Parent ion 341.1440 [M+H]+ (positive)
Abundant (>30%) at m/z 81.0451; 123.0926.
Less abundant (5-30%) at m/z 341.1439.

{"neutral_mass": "340.1358", "formula": "C18H20N4OS", "fragments": "123.0926 C7H11N2+; 81.0451 C4H5N2+", "rdbe": "11", "groups": "thioether; benzene ring; imidazole; pyrimidine", "smiles": "Cc1c(-c2ccccc2)[nH]c(SCc2nccn2C(C)C)nc1=O", "instrument": "Bruker timsTOF Pro 2", "collision_energy": "stepped 20/40/60 eV", "ccs": "179.8"}
